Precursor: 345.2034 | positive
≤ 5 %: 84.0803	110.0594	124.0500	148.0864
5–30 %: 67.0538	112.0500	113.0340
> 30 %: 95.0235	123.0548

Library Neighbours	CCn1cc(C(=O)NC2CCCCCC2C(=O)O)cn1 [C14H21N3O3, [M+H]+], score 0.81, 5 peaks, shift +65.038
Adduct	[M+H]+
Neutral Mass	344.1961
Candidate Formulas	C17H24N6O2 (+0.1 ppm), C9H26ClFN10O (-0.7 ppm), C14H28ClF3N4 (+1.9 ppm), C22H29FS (-3.7 ppm), C12H24F4N6O (+3.9 ppm); 17 CHNOPSFCl formulas within 5 ppm
Formula	C17H24N6O2
Fragments	123.0548 C6H7N2O+; 112.0500 C4H6N3O+; 110.0594 C6H8NO+; 95.0235 C4H3N2O+; 67.0538 C5H7+
Groups	amide; piperidine; pyrazole
Smiles	CCOc1nccnc1NC1CCN(C(=O)c2ccnn2CC)CC1
Name	3-ETHOXY-N-[1-(1-ETHYL-1H-PYRAZOLE-5-CARBONYL)PIPERIDIN-4-YL]PYRAZIN-2-AMINE
Instrument	Orbitrap ID-X
Collision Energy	NCE 60
